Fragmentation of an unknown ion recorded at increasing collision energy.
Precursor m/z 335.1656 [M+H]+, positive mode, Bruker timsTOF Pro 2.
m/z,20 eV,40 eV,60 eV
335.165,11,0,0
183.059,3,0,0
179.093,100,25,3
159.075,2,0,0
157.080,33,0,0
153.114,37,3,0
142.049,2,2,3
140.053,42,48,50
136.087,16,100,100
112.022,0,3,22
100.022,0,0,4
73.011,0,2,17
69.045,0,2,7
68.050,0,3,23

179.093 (C8H11N4O+) rules the low-energy spectrum, and 136.087 (C7H10N3+) rules the high-energy one.
- Identify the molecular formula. C15H22N6OS
- Give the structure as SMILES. CCC(NC(=O)NC1CCCn2nc(C)nc21)c1ncc(C)s1
